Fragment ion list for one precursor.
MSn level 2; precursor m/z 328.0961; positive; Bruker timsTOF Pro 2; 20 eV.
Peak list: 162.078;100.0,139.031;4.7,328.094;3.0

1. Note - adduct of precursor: [M+H]+
2. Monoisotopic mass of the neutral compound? 327.0887
3. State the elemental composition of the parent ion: C16H15ClN5O+
4. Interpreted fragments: 162.078 C7H8N5+; 139.031 C8H8Cl+
5. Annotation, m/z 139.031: C8H8Cl+
6. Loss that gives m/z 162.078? C9H7ClO
7. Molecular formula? C16H14ClN5O
8. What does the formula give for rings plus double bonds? 12
9. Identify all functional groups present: amide; benzene ring; pyridine; aryl chloride
10. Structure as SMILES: O=C(CCc1ccccc1Cl)Nc1nnc(-c2ccccn2)[nH]1
